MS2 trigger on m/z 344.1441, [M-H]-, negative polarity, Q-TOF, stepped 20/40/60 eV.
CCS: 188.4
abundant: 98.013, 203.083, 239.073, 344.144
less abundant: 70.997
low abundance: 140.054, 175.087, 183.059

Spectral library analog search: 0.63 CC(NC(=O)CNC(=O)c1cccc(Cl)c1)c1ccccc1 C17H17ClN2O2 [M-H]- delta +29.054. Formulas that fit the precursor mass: C12H22F3N3O5 (+0.6 ppm), C18H23N3O2S (+0.8 ppm), C20H24ClNO2 (+5.3 ppm), C13H21ClFN7O (+9.7 ppm); 57 CHNOPSFCl formulas within 10 ppm. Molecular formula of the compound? C18H23N3O2S. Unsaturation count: 9. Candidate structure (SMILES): CCCc1nc(C)c(C(=O)NC(C(N)=O)C(C)c2ccccc2)s1.
